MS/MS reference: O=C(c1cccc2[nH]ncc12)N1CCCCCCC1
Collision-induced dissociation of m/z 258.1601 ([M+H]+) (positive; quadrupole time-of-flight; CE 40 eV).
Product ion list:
145.040 → 1000 | 117.045 → 554 | 90.034 → 95 | 119.061 → 88 | 258.161 → 27
CCS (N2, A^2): 159.6
